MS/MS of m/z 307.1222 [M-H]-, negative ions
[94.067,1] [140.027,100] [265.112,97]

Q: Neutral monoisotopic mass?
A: 308.1292
Q: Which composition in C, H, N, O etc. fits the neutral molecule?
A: C16H21ClN2O2
Q: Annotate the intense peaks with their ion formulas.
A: 265.112 C14H18ClN2O-, 140.027 C7H7ClN-
Q: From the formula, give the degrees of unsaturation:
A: 7
Q: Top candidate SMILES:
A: CC(=O)NC(C(=O)Nc1ccc(C)c(Cl)c1)C1CCCC1
Q: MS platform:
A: Bruker timsTOF Pro 2
Q: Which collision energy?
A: 40 eV
Q: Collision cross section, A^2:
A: 178.5
